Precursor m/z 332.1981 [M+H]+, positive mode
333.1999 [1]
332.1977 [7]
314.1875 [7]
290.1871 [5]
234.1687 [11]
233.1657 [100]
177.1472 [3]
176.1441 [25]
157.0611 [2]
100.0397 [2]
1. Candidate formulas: C15H26FN3O4 (+0.3 ppm), C18H25N3O3 (+3.7 ppm), C15H29ClF3NO (+5.6 ppm), C13H25F4N3O2 (+7.7 ppm); 24 CHNOPSFCl formulas within 10 ppm
2. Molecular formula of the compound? C18H25N3O3
3. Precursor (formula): C18H26N3O3+
4. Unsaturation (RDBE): 8
5. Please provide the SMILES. CC(=O)NCC(=O)NCC(=O)N1CCCC(c2ccccc2)CC1
6. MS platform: Bruker timsTOF Pro 2
7. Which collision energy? 20 eV
8. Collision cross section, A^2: 178.4
